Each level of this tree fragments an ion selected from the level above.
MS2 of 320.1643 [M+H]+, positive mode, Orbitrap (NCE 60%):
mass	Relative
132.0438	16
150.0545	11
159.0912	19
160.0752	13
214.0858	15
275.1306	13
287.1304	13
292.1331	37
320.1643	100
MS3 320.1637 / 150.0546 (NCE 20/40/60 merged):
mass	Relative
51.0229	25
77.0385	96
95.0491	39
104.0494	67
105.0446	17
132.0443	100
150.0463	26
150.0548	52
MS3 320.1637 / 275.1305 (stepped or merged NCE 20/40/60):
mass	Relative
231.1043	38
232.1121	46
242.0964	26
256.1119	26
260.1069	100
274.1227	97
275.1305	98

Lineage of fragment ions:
C21H22NO2+, minus C2H5O gives C19H17NO+
Q: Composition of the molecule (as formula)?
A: C21H21NO2
Q: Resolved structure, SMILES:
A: Cc1cc(C)c(-c2c(O)c3cccc4c3n(c2=O)CCC4)c(C)c1
